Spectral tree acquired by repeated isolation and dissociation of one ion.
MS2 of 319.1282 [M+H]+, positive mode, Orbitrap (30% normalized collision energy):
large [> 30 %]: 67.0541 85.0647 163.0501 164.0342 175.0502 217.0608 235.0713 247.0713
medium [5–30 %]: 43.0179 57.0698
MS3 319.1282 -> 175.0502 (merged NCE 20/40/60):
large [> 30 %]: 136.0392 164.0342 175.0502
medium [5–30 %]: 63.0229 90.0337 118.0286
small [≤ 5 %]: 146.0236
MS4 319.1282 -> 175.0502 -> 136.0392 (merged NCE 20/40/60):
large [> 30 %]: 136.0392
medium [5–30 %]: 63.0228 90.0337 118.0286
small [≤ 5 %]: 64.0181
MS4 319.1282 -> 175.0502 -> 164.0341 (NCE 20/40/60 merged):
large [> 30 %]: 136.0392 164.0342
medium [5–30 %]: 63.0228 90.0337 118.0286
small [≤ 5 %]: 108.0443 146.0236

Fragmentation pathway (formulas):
C16H19N2O5+ -(C7H12O3)-> C9H7N2O2+ -(C2HN)-> C7H6NO2+
Assigned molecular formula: C16H18N2O5. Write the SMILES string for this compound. O=C(O)CCN(C(=O)c1nccc2occc12)C1CCOCC1.
